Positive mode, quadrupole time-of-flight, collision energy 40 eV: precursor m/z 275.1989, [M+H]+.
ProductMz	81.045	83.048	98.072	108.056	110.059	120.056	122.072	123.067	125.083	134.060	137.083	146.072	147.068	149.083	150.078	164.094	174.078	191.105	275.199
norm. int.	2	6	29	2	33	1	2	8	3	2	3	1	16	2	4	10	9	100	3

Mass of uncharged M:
274.1906
Proposed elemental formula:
C14H22N6
Best-matching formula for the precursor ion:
C14H23N6+
rdbe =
7
Name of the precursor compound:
6-(5-amino-3-methyl-1H-pyrazol-1-yl)-N-(3,3-dimethylbutan-2-yl)pyrimidin-4-amine
Tentative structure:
Cc1cc(N)n(-c2cc(NC(C)C(C)(C)C)ncn2)n1
